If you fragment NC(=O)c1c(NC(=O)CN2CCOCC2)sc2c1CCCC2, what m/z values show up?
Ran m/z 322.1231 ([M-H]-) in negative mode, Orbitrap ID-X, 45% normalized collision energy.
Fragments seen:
# Tall
152.053 [C8H10NS-]	178.032 [C9H8NOS-]
# Medium
41.998 [CNO-]	125.042	143.082 [C6H11N2O2-]	161.071	195.059 [C9H11N2OS-]	322.123 [C15H20N3O3S-]
# Short
144.044	150.001 [C7H4NOS-]	304.111 [C15H18N3O2S-]
